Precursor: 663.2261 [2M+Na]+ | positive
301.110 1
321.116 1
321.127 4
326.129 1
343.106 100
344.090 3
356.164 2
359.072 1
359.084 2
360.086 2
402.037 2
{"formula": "C16H17FN2O4", "instrument": "Bruker timsTOF Pro 2", "collision_energy": "20 eV", "ccs": "245.6"}
